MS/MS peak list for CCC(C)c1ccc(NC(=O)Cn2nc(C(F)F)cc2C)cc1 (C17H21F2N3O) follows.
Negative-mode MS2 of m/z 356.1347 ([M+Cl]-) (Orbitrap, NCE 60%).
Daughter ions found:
m (5-30%) at m/z 105.0449 [C6H5N2-]; 111.0357 [C5H4FN2-]; 131.0419 [C5H5F2N2-]; 145.0574 [C6H7F2N2-]; 148.1123 [C10H14N-]; 151.0302; 171.0367.
s (30-100%) at m/z 125.0513 [C6H6FN2-].
